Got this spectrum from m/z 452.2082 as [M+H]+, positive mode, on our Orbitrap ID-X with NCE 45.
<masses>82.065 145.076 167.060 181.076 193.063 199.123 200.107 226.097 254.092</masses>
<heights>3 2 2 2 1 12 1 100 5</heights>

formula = C27H25N5O2
smiles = Cc1nn(-c2ccccc2)c2nc(C(=O)N3CCC(C4C(=O)Nc5ccccc54)CC3)ccc12
